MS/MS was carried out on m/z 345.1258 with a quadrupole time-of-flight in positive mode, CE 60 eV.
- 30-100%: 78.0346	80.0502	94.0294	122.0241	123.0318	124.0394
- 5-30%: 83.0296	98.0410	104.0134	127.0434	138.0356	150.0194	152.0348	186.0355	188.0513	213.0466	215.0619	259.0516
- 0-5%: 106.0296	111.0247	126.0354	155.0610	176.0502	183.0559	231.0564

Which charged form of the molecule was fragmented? [M+H]+
Possible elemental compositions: C13H20F4N2O2S (+1.1 ppm), C11H17FN8O2S (+1.8 ppm), C10H19ClF2N6O3 (+2.9 ppm), C18H17FN2O4 (+3.7 ppm), C12H26Cl2N4OS (-5.6 ppm); 81 CHNOPSFCl formulas within 10 ppm
Which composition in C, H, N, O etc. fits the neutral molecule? C18H17FN2O4
Determine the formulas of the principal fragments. 124.0394 C6H6NO2+; 123.0318 C6H5NO2+; 122.0241 C6H4NO2+
Deduced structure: O=C(O)c1cncc(C(=O)Nc2ccc(F)cc2OC2CCCC2)c1
